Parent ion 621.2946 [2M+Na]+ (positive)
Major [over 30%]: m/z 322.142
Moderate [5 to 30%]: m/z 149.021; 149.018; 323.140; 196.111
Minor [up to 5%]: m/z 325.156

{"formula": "C18H21NO3", "precursor_ion": "C36H42N2NaO6+", "rdbe": "9", "smiles": "Cc1ccc(C23CC2CN(C(=O)C2CCC2C(=O)O)C3)cc1", "instrument": "Bruker timsTOF Pro 2", "collision_energy": "40 eV", "ccs": "269.8"}
